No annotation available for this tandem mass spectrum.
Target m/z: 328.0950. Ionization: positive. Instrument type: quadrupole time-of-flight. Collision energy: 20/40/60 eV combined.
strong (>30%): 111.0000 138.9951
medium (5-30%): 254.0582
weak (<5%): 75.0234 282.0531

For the [M+H]+ case the neutral comes to 328.0950 - 1.0073 = 327.0877 Da.
Of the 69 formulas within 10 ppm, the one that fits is C15H18ClNO5 (+1.1 ppm, RDBE 7).
Fragment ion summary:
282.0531 C13H13ClNO4+, loss of ethanol (C2H6O)
254.0582 C12H13ClNO3+, loss of C3H6O2
138.9951 C7H4ClO+, loss of C8H15NO4
111.0000 C6H4Cl+, loss of C9H15NO5
75.0234 C6H3+, loss of C9H16ClNO5
Suggested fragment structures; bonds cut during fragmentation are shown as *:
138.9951 *C(=O)c1ccc(Cl)cc1
111.0000 *c1ccc(Cl)cc1
75.0234 *c1ccc(*)cc1
Answer: C15H18ClNO5, CCOC(=O)C(C)(NC(=O)c1ccc(Cl)cc1)C(=O)OCC
